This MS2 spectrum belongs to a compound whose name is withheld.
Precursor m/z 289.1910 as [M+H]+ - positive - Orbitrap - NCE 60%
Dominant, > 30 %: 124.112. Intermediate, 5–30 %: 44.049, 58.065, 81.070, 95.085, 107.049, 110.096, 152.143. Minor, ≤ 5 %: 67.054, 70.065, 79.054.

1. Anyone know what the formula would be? C17H24N2O2
2. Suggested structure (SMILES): NC(=O)c1ccc(OCCCN2CC3CCCC3C2)cc1
